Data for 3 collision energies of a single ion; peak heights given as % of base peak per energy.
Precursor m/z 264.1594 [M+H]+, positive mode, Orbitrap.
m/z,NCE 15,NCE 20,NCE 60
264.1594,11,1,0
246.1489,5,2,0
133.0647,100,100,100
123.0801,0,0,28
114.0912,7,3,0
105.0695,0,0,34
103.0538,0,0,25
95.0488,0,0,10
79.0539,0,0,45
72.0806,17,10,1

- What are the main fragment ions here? 133.0647 C9H9O+, 105.0695 C8H9+, 103.0538 C8H7+, 95.0488 C6H7O+, 79.0539 C6H7+, 72.0806 C4H10N+
- Elemental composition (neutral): C15H21NO3
- Structure, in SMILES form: c1(CC)ccc(C(=O)N(CCC(=O)O)C(C)C)cc1
